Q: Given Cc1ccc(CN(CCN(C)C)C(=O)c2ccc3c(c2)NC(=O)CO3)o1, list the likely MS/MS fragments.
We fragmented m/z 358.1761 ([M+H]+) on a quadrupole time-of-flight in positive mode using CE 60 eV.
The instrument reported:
95.050 <100> C6H7O+;
148.040 <6> C8H6NO2+;
176.035 <16> C9H6NO3+;
219.077 <3> C11H11N2O3+
